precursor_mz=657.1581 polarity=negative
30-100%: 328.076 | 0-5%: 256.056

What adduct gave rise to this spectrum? [2M-H]-. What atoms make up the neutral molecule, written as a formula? C15H17ClFNO4. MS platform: Bruker timsTOF Pro 2. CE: 20 eV. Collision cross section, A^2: 246.1.
